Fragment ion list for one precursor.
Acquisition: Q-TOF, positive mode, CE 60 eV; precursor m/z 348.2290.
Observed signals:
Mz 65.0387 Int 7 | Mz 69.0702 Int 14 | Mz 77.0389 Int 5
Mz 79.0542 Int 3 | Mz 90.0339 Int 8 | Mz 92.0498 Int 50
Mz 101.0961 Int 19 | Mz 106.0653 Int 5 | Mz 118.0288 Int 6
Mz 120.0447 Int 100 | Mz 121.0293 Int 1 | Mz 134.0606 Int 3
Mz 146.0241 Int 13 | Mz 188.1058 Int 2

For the [M+H]+ case the neutral comes to 348.2290 - 1.0073 = 347.2217 Da.
Only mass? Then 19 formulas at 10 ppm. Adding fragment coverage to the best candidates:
C12H29N9OS +0.4 ppm, 49%
C19H29N3O3 +2.4 ppm, 99%
C13H30N7O2P +5.4 ppm, 44%
C24H29NO -9.2 ppm, 93%
m/z 146.0241 is explained by C19H29N3O3 as C8H4NO2+; no subformula of C24H29NO matches it.
Looks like C19H29N3O3 is the answer: fragments fit, +2.4 ppm, RDBE 7.
Interpreting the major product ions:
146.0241 C8H4NO2+, loss of C11H26N2O
120.0447 C7H6NO+, loss of C12H24N2O2
118.0288 C7H4NO+, loss of C12H26N2O2
106.0653 C7H8N+, loss of C12H22N2O3
101.0961 C6H13O+, loss of C13H17N3O2
92.0498 C6H6N+, loss of C13H24N2O3
90.0339 C6H4N+, loss of C13H26N2O3
69.0702 C5H9+, loss of C14H21N3O3
65.0387 C5H5+, loss of C14H25N3O3
Thus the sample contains 2-methoxy-3-methyl-N-[4-(4-methylpiperazine-1-carbonyl)phenyl]pentanamide (C19H29N3O3), drawn as CCC(C)C(OC)C(=O)Nc1ccc(C(=O)N2CCN(C)CC2)cc1.
